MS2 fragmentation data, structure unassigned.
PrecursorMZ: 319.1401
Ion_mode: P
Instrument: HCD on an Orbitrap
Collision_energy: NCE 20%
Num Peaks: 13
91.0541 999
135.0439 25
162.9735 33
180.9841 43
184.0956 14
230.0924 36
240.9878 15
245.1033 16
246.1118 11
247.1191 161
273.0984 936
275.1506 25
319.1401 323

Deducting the [M+H]+ adduct from the precursor gives 319.1401 - 1.0073 = 318.1328 Da.
24 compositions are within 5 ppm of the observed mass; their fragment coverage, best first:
C15H18N4O4 +0.1 ppm, 96%
C10H19ClN8O2 +2.7 ppm, 96%
C9H19N8O3P +3.3 ppm, 96%
Result: C15H18N4O4 (+0.1 ppm, RDBE 9). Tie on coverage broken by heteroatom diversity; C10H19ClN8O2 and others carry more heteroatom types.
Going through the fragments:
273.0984 C13H13N4O3+, loss of ethanol (C2H6O)
247.1191 C12H15N4O2+, loss of C3H4O2
230.0924 C12H12N3O2+, loss of C3H7NO2
91.0541 C7H7+, loss of C8H12N4O4; benzyl/tropylium
Substructure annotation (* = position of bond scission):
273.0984 *C(=O)N(C)c1c(N)n(Cc2ccccc2)c(=O)[nH]c1=O
247.1191 *N(C)c1c(N)n(Cc2ccccc2)c(=O)[nH]c1=O
230.0924 *c1c(N(*)C)c(=O)[nH]c(=O)n1Cc1ccccc1
91.0541 *Cc1ccccc1
Identified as CCOC(=O)N(C)c1c(N)n(Cc2ccccc2)c(=O)[nH]c1=O (molecular formula C15H18N4O4).
